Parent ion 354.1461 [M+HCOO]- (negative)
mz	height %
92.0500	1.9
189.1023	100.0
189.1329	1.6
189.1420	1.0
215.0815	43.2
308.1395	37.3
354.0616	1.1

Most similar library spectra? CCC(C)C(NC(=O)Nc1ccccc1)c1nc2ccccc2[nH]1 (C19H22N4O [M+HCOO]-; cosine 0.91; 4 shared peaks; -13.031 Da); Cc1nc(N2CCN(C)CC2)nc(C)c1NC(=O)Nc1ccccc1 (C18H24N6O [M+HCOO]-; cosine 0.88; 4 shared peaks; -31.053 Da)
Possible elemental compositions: C9H21FN7O2P (+0.2 ppm), C18H19N3O2 (+0.6 ppm), C13H19F4N3O (+4.8 ppm); 14 CHNOPSFCl formulas within 5 ppm
Write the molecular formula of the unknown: C18H19N3O2
Output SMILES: Cc1c(NC(=O)Nc2ccccc2)cccc1NC(=O)C1CC1
Which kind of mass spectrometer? Orbitrap ID-X
CE: 20% (normalized)
